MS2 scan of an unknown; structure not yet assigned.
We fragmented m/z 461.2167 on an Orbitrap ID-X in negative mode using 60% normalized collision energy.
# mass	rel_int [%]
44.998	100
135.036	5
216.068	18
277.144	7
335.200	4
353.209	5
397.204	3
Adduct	[M+HCOO]-
Neutral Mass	416.2199
Precursor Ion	C25H33O8-
Fragments	335.200 C23H27O2-; 277.144 C16H21O4-
Formula	C24H32O6
Rdbe	9
Class	Lipids and lipid-like molecules > Steroids and steroid derivatives > Steroid lactones
Np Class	Terpenoids / Steroids / Bufadienolides
Groups	ketone; alcohol; steroid-type tetracycle
Smiles	CC12CCC(O)CC1CCC1C2C(O)C(=O)C2(C)C(c3ccc(=O)oc3)CCC12O
Name	Arenobufagin
